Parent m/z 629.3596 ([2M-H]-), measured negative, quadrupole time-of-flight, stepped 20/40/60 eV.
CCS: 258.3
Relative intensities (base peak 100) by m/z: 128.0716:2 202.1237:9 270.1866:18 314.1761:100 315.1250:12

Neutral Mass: 315.1834
Formula: C19H25NO3
Fragments: 314.1761 C19H24NO3-, 270.1866 C18H24NO-, 202.1237 C13H16NO-
Name: 3-methyl-1-(4-phenylcyclohexanecarbonyl)pyrrolidine-3-carboxylic acid
Smiles: CC1(C(=O)O)CCN(C(=O)C2CCC(c3ccccc3)CC2)C1
